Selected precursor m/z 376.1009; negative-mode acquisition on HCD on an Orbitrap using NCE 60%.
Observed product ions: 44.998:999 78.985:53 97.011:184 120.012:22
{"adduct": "[M+HCOO]-", "formula": "C13H21N3O3S2", "rdbe": "5", "smiles": "Cc1csc(C(=O)NCCN2CCN(S(C)(=O)=O)CC2)c1"}
